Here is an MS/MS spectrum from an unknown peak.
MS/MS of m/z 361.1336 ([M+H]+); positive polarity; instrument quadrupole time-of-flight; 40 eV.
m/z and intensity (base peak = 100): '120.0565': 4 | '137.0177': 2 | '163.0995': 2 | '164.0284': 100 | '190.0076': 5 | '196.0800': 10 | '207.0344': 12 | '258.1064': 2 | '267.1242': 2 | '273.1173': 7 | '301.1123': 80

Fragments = 301.1123 C15H17N4OS+, 273.1173 C14H17N4S+, 207.0344 C8H7N4OS+, 190.0076 C8H4N3OS+, 164.0284 C7H6N3S+
Formula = C17H20N4O3S
Rdbe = 10
Groups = ester; amide; methoxy; thiazole; pyrimidine
Smiles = COC(=O)C1(NC(=O)c2cnc(-c3ncccn3)s2)CCCCCC1
Name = methyl 1-[2-(pyrimidin-2-yl)-1,3-thiazole-5-amido]cycloheptane-1-carboxylate
